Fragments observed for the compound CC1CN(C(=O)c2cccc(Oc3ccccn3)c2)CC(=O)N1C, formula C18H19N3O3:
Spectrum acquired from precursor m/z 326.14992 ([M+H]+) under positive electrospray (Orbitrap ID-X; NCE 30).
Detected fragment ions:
major (above 30% of base peak) at m/z 198.05497 [C12H8NO2+].
moderate (5-30%) at m/z 72.08074 [C4H10N+] 216.06580 [C12H10NO3+].
minor (below 5%) at m/z 170.06027 [C11H8NO+] 269.12892 [C16H17N2O2+] 326.15009 [C18H20N3O3+].
